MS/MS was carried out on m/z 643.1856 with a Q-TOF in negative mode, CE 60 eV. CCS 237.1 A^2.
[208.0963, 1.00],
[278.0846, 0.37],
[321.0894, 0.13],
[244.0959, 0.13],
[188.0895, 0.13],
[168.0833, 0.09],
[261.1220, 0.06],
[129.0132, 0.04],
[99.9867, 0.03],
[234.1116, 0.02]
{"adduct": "[2M-H]-", "neutral_mass": "322.0963", "formula": "C13H17F3N2O2S", "fragments": "208.0963 C9H13F3NO-; 188.0895 C9H12F2NO-; 168.0833 C9H11FNO-", "rdbe": "5", "name": "N-[(2-oxo-2,3-dihydro-1,3-thiazol-4-yl)methyl]-2-[4-(trifluoromethyl)cyclohexyl]acetamide", "smiles": "O=C(CC1CCC(C(F)(F)F)CC1)NCc1csc(=O)[nH]1"}
